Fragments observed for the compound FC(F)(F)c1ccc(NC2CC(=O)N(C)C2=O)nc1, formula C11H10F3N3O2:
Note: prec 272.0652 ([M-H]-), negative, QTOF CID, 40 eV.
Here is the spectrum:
[[74.0025, 4]  [90.0329, 2]  [94.0093, 36]  [114.0154, 54]  [126.0137, 3]  [146.0221, 3]  [147.0357, 14]  [155.0420, 7]  [160.0381, 26]  [161.0334, 100]  [167.0427, 16]  [175.0487, 18]  [185.0317, 5]  [187.0492, 46]  [200.0200, 3]]
Ion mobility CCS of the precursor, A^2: 166.4
